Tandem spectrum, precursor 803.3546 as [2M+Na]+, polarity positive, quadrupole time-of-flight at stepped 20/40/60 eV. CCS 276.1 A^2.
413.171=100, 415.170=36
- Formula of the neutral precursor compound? C20H27ClN4O2
- Precursor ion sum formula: C40H54Cl2N8NaO4+
- Fragmentation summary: 413.171 C20H27ClN4NaO2+
